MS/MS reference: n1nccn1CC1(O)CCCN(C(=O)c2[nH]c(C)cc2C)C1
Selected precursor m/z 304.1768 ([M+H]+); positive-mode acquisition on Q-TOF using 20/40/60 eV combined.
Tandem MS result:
STRONG [over 30%]: 122.061 [C7H8NO+]; 183.125 [C8H15N4O+]
MEDIUM [5 to 30%]: 94.066 [C6H8N+]; 96.081 [C6H10N+]; 165.114 [C8H13N4+]
WEAK [up to 5%]: 77.039 [C6H5+]; 114.092 [C6H12NO+]; 304.177 [C15H22N5O2+]
